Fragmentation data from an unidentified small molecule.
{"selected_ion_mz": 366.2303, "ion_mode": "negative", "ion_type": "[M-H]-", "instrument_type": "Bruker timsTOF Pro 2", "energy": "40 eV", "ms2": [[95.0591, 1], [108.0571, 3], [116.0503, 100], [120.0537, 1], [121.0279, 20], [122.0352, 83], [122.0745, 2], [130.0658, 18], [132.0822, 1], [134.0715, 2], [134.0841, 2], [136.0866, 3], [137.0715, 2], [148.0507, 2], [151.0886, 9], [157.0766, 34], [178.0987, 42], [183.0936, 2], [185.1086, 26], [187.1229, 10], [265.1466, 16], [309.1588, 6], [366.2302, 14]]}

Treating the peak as [M-H]- leaves a neutral of 366.2303 + 1.0073 = 367.2376 Da.
The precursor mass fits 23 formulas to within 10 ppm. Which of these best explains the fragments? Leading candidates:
C21H29N5O +1.0 ppm, 99%
C18H30FN5O2 -2.1 ppm, 98%
C19H34N3O2P -3.5 ppm, 98%
C20H34ClN3O -4.0 ppm, 84%
C18H33N5OS -8.2 ppm, 93%
Consensus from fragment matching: C21H29N5O (+1.0 ppm error, RDBE 10).
Identify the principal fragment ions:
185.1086 C12H13N2-, loss of C9H15N3O
178.0987 C9H12N3O-, loss of C12H16N2
157.0766 C10H9N2-, loss of C11H19N3O
122.0352 C5H4N3O-, loss of C16H24N2
116.0503 C8H6N-, loss of C13H22N4O
Give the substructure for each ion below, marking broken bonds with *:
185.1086 *N1CCCN2c3ccccc3CC2C1
178.0987 *C(=O)Nc1cnn(C(C)CC)c1C
122.0352 *C(=O)Nc1cnn(*)c1C
116.0503 *C1Cc2ccccc2N1*
Verdict: CCC(C)n1ncc(NC(=O)N2CCCN3c4ccccc4CC3C2)c1C (formula C21H29N5O).
